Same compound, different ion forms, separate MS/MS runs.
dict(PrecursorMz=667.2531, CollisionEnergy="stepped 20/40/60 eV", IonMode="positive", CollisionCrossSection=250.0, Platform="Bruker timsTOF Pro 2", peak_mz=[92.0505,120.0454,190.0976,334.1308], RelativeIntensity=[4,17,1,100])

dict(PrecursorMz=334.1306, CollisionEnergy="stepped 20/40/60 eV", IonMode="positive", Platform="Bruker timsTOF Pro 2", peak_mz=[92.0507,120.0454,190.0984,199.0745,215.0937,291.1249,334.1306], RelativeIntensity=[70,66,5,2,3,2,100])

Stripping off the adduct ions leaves 333.1229 from 667.2531 as [2M+H]+; 333.1233 from 334.1306 as [M+H]+.
Formula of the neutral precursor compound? C18H15N5O2. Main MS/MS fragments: from the [2M+H]+ precursor, 334.1308 C18H16N5O2+; 92.0505 C6H6N+. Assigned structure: Cc1ncccc1-c1nc(-c2cccc(-n3c(C)c[nH]c3=O)c2)no1.
